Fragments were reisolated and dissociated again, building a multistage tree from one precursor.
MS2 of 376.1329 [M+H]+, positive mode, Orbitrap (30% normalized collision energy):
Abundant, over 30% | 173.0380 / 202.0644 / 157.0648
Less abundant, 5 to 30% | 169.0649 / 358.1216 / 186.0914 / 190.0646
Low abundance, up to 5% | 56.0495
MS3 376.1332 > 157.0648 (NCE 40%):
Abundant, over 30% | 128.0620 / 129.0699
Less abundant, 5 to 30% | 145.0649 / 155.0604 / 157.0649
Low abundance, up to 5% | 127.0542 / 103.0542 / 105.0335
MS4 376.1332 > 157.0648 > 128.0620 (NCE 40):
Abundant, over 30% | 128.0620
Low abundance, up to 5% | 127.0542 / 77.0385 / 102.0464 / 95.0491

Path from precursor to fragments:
C18H22N3O4S+ -(C7H13N3O3S)-> C11H9O+ -(CHO)-> C10H8+
1. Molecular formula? C18H21N3O4S
2. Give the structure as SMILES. Cc1nn(C)c(C)c1S(=O)(=O)N1CCC2(CC1)OC(=O)c1ccccc12
